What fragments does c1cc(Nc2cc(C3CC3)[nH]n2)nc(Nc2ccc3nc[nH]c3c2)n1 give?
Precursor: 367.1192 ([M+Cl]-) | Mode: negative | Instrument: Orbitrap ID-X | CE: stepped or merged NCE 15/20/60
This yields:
67.030 (2, C3H3N2-), 147.067 (4), 156.044 (3, C8H4N4-), 157.052 (46, C8H5N4-), 263.104 (7), 331.141 (100, C17H15N8-)
